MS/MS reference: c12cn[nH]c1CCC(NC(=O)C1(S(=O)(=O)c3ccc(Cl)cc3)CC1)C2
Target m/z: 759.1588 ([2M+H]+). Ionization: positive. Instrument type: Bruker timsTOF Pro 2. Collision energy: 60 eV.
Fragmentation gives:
big peaks (above 30% of base peak): [121.077 380.083]
mid-size peaks (5-30%): [94.065 138.993]
small peaks (below 5%): [65.040 93.055]
CCS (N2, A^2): 255.9
